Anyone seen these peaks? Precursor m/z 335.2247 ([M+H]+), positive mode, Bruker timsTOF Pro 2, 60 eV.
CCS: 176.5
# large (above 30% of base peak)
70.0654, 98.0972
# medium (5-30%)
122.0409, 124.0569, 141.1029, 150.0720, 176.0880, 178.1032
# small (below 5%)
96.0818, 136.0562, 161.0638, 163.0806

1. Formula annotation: C18H27FN4O
2. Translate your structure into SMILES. CN1CCCC(NC(=O)NCC2CCN(c3ccc(F)cc3)C2)C1
3. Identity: 3-{[1-(4-fluorophenyl)pyrrolidin-3-yl]methyl}-1-(1-methylpiperidin-3-yl)urea
